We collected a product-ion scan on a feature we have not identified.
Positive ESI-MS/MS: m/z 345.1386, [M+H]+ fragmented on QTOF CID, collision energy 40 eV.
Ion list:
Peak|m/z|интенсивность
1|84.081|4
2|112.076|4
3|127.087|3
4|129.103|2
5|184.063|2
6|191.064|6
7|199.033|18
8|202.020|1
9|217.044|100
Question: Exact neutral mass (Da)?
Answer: 344.1307
Question: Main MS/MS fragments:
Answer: 217.044 C11H9N2OS+; 199.033 C11H7N2S+; 191.064 C10H11N2S+; 112.076 C6H10NO+; 84.081 C5H10N+
Question: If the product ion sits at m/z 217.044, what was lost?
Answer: C6H12N2O
Question: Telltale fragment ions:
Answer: 84.081 = tetrahydropyridinium (piperidine type)
Question: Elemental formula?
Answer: C17H20N4O2S
Question: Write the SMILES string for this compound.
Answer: Cc1cc(-c2ncccc2NC(=O)N2CCCC(C(N)=O)C2)cs1
